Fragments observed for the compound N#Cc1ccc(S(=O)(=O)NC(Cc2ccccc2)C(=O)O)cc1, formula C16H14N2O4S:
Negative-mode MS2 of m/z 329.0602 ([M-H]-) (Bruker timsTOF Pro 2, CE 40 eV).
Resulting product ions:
strong (>30%): 102.0351 [C7H4N-] 117.0465 118.0302
medium (5-30%): 165.9969 [C7H4NO2S-] 181.0081 [C7H5N2O2S-]
